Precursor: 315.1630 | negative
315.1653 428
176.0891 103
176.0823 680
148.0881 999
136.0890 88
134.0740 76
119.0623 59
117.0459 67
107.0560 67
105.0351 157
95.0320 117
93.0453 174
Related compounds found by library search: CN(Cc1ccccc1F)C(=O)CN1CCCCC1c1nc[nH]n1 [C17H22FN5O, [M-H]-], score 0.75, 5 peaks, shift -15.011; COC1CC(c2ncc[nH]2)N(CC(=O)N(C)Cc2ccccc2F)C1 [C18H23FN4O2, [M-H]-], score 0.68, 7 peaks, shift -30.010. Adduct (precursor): [M-H]-. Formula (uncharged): C17H21FN4O. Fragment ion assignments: 176.0823 C9H10N3O-, 148.0881 C8H10N3-, 117.0459 C7H5N2-, 95.0320 C6H4F-, 93.0453 C5H5N2-. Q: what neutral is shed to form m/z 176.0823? C8H10FN. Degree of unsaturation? 9. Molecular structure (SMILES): CN(Cc1ccccc1F)C(=O)CN1CCCC1c1ncc[nH]1. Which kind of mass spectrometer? Bruker timsTOF Pro 2. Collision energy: stepped 20/40/60 eV. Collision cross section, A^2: 172.4.
